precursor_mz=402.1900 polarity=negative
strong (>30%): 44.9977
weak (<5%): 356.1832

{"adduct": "[M+HCOO]-", "formula": "C17H23N7O2", "smiles": "Cc1n[nH]c(C)c1C1CCCN1c1ncnc2c1ncn2C(CO)CO", "instrument": "Orbitrap ID-X", "collision_energy": "NCE 20"}
